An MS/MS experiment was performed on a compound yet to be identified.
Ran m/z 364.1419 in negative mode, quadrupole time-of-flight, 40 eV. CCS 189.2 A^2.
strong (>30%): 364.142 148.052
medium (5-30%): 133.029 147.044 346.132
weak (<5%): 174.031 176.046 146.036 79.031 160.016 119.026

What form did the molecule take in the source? [M-H]-
Exact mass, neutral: 365.1488
Calculated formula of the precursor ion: C19H18N5O3-
Can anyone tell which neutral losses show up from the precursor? H2O (water) to 346.132
What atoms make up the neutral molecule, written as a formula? C19H19N5O3
What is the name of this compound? 4-hydroxy-1-methyl-N-{[3-(2-oxopyrrolidin-1-yl)phenyl]methyl}-1H-pyrazolo[3,4-b]pyridine-5-carboxamide
Candidate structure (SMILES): Cn1ncc2c(O)c(C(=O)NCc3cccc(N4CCCC4=O)c3)cnc21
